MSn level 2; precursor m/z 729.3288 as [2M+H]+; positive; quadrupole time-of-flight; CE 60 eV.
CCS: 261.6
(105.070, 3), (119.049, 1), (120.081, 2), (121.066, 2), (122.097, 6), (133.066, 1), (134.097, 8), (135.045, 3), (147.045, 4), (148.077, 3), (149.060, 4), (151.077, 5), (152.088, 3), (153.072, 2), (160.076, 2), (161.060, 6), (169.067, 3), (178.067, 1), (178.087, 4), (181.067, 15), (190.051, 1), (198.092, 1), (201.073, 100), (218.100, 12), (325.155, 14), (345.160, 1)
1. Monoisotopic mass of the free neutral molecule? 364.1598
2. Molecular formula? C19H22F2N2O3
3. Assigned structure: COc1cc(CCNC(=O)Nc2ccc(C)cc2C)ccc1OC(F)F
4. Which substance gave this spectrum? 3-{2-[4-(difluoromethoxy)-3-methoxyphenyl]ethyl}-1-(2,4-dimethylphenyl)urea
